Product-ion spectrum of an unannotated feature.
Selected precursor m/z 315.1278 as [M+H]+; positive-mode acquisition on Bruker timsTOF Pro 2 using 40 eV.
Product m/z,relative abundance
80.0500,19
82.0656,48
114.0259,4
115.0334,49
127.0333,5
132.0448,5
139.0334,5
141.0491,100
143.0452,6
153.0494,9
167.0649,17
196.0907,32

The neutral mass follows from [M+H]+ as 315.1278 - 1.0073 = 314.1205 Da.
My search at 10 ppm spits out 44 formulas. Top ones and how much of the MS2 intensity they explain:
C16H18N4OS +1.2 ppm, 98%
C13H19FN4O2S -2.4 ppm, 98%
C14H23N2O2PS -4.0 ppm, 98%
C11H18F4N4S +5.4 ppm, 98%
Equally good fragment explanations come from C16H18N4OS and C11H18F4N4S. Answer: C16H18N4OS, with +1.2 ppm error and RDBE 10.
MS2 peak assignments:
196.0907 C9H14N3S+, loss of C7H5NO
167.0649 C8H11N2S+, loss of C8H8N2O
153.0494 C7H9N2S+, loss of C9H10N2O
141.0491 C6H9N2S+, loss of C10H10N2O
139.0334 C6H7N2S+, loss of C10H12N2O
127.0333 C5H7N2S+, loss of C11H12N2O
115.0334 C4H7N2S+, loss of C12H12N2O
82.0656 C5H8N+, loss of C11H11N3OS
80.0500 C5H6N+, loss of C11H13N3OS
Hence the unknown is Cc1csc(N2CCN(Cc3nc4ccccc4o3)CC2)n1, corresponding to C16H18N4OS.
